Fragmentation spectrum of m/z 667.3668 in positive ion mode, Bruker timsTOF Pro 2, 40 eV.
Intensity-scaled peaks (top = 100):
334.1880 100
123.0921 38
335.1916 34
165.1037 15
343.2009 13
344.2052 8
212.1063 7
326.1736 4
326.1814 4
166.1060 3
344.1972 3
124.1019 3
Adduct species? [2M+H]+
What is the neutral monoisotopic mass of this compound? 333.1801
Precursor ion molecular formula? C32H47N10O6+
Fragment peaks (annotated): 334.1880 C16H24N5O3+; 165.1037 C9H13N2O+; 123.0921 C7H11N2+
Calculated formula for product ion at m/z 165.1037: C9H13N2O+
What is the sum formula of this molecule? C16H23N5O3
Rings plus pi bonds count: 8
Substructures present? amide; pyrazole
What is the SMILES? Cc1noc(COC2CN(C(=O)CC(C)c3c(C)n[nH]c3C)C2)n1
